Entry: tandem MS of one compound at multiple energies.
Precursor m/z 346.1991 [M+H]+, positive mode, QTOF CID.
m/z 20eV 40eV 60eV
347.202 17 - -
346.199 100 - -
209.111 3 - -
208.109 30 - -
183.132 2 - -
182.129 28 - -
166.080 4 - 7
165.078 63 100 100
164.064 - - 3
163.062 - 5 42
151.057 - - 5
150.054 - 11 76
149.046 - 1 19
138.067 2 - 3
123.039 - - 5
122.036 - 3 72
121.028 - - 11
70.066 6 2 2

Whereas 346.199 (C16H24N7O2+) is the most intense fragment under gentle conditions, 165.078 (C7H9N4O+) prevails under harsh ones.
Formula: C16H23N7O2
Smiles: CC(C)c1nc(C2CCCN2C(=O)Nc2cnc(N(C)C)nc2)no1
Name: N-[2-(dimethylamino)pyrimidin-5-yl]-2-[5-(propan-2-yl)-1,2,4-oxadiazol-3-yl]pyrrolidine-1-carboxamide
